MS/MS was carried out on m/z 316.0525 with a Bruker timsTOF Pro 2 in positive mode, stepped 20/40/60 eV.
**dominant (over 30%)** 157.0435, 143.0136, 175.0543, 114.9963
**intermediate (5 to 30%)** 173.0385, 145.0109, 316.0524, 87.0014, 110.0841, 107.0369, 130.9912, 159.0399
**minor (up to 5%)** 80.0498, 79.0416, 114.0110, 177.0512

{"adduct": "[M+H]+", "precursor_ion": "C12H15ClN3O3S+", "formula": "C12H14ClN3O3S", "groups": "phenol; aniline nitrogen; sulfonamide; benzene ring; imidazole; aryl chloride", "smiles": "CC(C)n1cnc(S(=O)(=O)Nc2c(O)cccc2Cl)c1"}
